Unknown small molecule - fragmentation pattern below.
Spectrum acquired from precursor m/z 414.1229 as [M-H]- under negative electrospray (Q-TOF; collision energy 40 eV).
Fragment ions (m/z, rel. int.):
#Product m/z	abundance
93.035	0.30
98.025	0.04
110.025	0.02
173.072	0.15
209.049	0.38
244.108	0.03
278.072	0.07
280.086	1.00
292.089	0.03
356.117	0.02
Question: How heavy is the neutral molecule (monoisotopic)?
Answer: 415.1299
Question: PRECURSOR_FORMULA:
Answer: C21H21ClN3O4-
Question: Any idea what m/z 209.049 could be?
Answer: C10H10ClN2O-
Question: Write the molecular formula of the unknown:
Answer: C21H22ClN3O4
Question: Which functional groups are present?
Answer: amide, lactam, benzene ring, aryl chloride
Question: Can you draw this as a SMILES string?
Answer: CC(NC(=O)COc1ccccc1)C(=O)Nc1ccc(N2CCCC2=O)c(Cl)c1
